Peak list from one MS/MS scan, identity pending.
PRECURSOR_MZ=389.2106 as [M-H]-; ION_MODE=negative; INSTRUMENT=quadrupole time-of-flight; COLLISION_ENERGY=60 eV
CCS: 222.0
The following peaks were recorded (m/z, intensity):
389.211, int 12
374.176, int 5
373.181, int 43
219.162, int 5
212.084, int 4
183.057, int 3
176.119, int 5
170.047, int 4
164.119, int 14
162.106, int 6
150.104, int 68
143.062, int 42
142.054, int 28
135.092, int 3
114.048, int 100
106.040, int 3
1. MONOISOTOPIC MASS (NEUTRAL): 390.2168
2. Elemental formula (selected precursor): C22H25N6O-
3. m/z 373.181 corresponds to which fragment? C21H21N6O-
4. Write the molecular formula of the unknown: C22H26N6O
5. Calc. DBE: 13
6. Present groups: amide; aniline nitrogen; benzene ring; piperazine; pyrazole; pyrimidine
7. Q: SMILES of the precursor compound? c1(N2CCN(C(=O)c3c[nH]nc3-c3ccccc3)CC2)cc(C)nc(C(C)C)n1
